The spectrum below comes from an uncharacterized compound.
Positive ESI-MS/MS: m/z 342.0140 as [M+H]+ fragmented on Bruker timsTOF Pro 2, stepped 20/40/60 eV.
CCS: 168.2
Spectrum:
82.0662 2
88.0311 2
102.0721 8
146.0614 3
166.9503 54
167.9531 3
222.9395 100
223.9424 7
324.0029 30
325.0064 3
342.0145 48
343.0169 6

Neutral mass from [M+H]+: 342.0140 - 1.0073 = 341.0067 Da.
Elemental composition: C14H13BrFNO3, +1.3 ppm, RDBE 8.
Interpretation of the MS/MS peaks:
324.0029 C14H12BrFNO2+, loss of water (H2O)
146.0614 C6H9FNO2+, loss of C8H5BrO
102.0721 C5H9FN+, loss of C9H5BrO3
Bond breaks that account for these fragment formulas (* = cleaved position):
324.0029 *CC1CC(F)CN1C(=O)c1cc2cc(Br)ccc2o1
146.0614 *C(=O)N1CC(F)CC1CO
102.0721 *CC1CC(F)CN1*
Record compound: [(2S,4S)-1-(5-bromo-1-benzofuran-2-carbonyl)-4-fluoropyrrolidin-2-yl]methanol [C14H13BrFNO3] O=C(c1cc2cc(Br)ccc2o1)N1CC(F)CC1CO
